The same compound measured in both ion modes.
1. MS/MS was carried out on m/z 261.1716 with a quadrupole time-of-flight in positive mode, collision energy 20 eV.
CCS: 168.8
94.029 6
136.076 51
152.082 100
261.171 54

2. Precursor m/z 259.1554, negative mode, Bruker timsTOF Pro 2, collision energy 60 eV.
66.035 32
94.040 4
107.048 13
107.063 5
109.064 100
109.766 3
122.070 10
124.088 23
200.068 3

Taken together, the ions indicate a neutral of 260.1643 from 261.1716 as [M+H]+, 260.1627 from 259.1554 as [M-H]-.
Question: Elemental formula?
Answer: C14H20N4O
Question: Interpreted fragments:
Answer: from the [M+H]+ precursor, 152.082 C7H10N3O+, 136.076 C8H10NO+, 94.029 C5H4NO+
Question: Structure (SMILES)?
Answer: CCc1cc(NC(=O)c2cccn2C(C)C)n(C)n1
